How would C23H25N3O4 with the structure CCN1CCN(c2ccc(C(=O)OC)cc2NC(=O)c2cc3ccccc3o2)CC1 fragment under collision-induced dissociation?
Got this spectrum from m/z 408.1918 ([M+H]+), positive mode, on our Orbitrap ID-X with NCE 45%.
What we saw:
44.0494, Intensität 3
70.0649, Intensität 4
72.0805, Intensität 28
84.0805, Intensität 11
98.0962, Intensität 5
131.0489, Intensität 5
145.0281, Intensität 100
147.0437, Intensität 4
177.0657, Intensität 4
230.0923, Intensität 4
233.1158, Intensität 8
244.1078, Intensität 4
258.1235, Intensität 3
259.1313, Intensität 9
261.1469, Intensität 7
262.0500, Intensität 3
290.1497, Intensität 3
305.0922, Intensität 7
319.1075, Intensität 13
408.1915, Intensität 10
